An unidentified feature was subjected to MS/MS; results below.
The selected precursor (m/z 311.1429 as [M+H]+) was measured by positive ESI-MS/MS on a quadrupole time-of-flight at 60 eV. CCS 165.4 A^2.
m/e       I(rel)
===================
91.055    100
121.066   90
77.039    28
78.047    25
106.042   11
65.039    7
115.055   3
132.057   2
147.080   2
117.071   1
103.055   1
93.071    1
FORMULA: C15H22N2O3S
SMILES: COc1cccc(CSC(C)C(=O)NC(=O)NC(C)C)c1
